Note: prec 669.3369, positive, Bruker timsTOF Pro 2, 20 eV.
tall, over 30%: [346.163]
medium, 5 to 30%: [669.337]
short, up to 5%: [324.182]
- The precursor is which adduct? [2M+Na]+
- Which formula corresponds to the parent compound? C17H25NO5
